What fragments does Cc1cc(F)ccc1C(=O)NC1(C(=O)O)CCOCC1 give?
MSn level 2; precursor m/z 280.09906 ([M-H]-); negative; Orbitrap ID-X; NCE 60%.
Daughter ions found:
41.99809 <7>,
89.03916 <17>,
109.04546 <100>,
151.05597 <2>,
204.08238 <3>
